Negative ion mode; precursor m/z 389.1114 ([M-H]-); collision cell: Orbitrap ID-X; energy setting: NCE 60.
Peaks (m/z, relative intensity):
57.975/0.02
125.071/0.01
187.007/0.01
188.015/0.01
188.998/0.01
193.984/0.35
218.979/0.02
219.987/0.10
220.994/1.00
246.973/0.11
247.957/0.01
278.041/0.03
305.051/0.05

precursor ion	C18H21N4O2S2-
formula	C18H22N4O2S2
groups	amide, benzene ring, thiazole
smiles	CC(C)CC(=O)Nc1nc2cc3sc(NC(=O)CC(C)C)nc3cc2s1
